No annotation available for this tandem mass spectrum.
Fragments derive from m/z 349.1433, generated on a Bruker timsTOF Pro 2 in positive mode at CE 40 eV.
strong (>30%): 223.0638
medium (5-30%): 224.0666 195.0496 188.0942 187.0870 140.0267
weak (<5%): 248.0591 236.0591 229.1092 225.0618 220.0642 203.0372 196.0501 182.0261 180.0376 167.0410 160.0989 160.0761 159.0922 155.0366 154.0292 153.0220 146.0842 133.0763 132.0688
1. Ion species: [M+H]+
2. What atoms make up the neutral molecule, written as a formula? C17H21ClN4O2
3. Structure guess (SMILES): CCCCc1nc(CNc2cc(N3CCCC3=O)ccc2Cl)no1
